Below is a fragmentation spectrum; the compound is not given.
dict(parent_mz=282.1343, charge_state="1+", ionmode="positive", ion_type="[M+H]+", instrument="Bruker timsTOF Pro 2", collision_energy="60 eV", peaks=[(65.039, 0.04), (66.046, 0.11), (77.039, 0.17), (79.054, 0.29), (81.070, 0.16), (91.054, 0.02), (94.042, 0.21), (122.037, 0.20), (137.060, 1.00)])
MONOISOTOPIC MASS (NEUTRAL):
281.1263
Identify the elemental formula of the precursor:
C14H20NO5+
Fragment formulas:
137.060 C8H9O2+, 94.042 C6H6O+, 79.054 C6H7+
Fragment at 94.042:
C6H6O+
Proposed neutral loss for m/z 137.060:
C6H11NO3
Empirical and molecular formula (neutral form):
C14H19NO5
Total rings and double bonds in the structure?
6
Contained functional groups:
carboxylic acid, amide, morpholine, furan
What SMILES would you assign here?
C(=O)(c1oc(CC)cc1C)N1CCOC(CC(=O)O)C1
